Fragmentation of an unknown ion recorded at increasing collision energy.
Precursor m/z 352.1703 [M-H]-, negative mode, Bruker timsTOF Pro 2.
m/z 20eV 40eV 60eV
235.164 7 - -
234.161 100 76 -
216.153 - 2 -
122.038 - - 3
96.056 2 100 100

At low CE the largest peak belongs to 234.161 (C13H20N3O-); by high CE, 96.056 (C4H6N3-) is largest.
- Exercise: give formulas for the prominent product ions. 234.161 C13H20N3O-, 96.056 C4H6N3-
- Elemental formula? C17H27N3O3S
- What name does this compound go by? 3-cyclohexyl-N-[1-(1,1-dioxo-1lambda6-thiolan-3-yl)-3-methyl-1H-pyrazol-5-yl]propanamide
- Give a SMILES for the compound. Cc1cc(NC(=O)CCC2CCCCC2)n(C2CCS(=O)(=O)C2)n1
